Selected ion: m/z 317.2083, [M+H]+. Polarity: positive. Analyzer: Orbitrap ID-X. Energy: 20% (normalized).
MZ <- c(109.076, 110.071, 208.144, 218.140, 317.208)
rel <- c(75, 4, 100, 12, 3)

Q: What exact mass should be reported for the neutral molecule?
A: 316.2012
Q: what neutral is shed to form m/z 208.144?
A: C5H7N3
Q: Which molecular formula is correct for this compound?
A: C16H24N6O
Q: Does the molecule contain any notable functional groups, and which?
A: methoxy; tertiary amine; pyrrolidine; pyrazole
Q: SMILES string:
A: CCn1cc(CN2CC(OC)CC2c2nnc3n2CCC3)cn1
